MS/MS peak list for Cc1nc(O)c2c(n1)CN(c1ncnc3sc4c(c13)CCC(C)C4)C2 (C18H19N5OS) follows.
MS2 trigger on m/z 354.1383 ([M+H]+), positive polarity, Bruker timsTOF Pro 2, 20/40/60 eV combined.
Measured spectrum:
#Product m/z,Relative intensity,label
354.139,1.000,C18H20N5OS+
337.112,0.081,C18H17N4OS+
309.120,0.024,
296.087,0.035,
295.066,0.039,C15H11N4OS+
285.112,0.029,
268.091,0.065,
220.091,0.049,C11H14N3S+
216.058,0.049,C11H10N3S+
203.063,0.020,C11H11N2S+
188.030,0.031,C9H6N3S+
135.044,0.053,C6H5N3O+
125.072,0.020,C6H9N2O+
109.076,0.020,C6H9N2+
107.061,0.075,C6H7N2+
